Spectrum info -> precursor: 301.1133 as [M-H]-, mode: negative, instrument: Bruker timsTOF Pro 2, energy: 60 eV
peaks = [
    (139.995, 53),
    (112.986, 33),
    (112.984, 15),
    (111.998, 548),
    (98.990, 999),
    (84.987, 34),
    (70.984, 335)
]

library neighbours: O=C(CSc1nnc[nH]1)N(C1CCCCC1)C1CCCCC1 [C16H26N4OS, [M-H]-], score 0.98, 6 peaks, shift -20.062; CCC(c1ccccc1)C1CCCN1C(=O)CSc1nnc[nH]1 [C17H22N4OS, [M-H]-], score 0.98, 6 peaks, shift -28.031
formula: C15H18N4OS
name: 1-[3-(2-methylphenyl)pyrrolidin-1-yl]-2-(4H-1,2,4-triazol-3-ylsulfanyl)ethan-1-one
smiles: Cc1ccccc1C1CCN(C(=O)CSc2nnc[nH]2)C1
